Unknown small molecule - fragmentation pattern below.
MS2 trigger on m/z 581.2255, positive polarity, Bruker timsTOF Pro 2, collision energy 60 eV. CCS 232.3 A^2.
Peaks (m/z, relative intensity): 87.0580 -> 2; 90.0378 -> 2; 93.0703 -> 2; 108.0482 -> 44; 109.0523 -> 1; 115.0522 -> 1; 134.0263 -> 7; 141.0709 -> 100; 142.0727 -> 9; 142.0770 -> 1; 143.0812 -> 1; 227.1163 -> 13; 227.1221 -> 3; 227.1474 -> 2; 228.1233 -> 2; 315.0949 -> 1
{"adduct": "[2M+H]+", "formula": "C15H18N2O2S", "smiles": "CS(=O)CCNC(=O)NCc1ccc2ccccc2c1"}
